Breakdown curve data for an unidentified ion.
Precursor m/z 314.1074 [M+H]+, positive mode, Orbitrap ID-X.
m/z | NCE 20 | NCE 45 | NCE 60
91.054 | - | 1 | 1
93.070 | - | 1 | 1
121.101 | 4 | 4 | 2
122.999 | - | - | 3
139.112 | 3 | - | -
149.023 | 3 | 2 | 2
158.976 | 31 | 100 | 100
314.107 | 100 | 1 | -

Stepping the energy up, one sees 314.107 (C16H22Cl2NO+) lose its lead to 158.976 (C7H5Cl2+).
Peak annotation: 158.976 C7H5Cl2+. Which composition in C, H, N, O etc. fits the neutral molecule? C16H21Cl2NO. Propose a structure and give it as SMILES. c1cc(Cl)c(Cl)cc1CNC(=O)CCC1CCCCC1.
